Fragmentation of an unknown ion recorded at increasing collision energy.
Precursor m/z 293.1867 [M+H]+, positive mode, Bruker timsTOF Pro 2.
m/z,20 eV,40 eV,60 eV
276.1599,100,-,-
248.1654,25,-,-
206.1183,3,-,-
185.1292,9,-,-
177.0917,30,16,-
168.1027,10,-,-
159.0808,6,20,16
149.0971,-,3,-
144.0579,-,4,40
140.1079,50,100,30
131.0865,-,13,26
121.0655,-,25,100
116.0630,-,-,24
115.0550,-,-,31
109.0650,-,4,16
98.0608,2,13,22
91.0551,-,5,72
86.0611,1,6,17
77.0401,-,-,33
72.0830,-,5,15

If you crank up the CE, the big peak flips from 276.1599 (C16H22NO3+) to 121.0655 (C8H9O+).
1. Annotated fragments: 276.1599 C16H22NO3+, 248.1654 C15H22NO2+, 177.0917 C11H13O2+, 168.1027 C9H14NO2+, 159.0808 C11H11O+, 144.0579 C10H8O+, 140.1079 C8H14NO+, 131.0865 C10H11+
2. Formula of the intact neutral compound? C16H24N2O3
3. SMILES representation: Cc1ccccc1OCCCC(=O)NCC(C)(C)C(N)=O
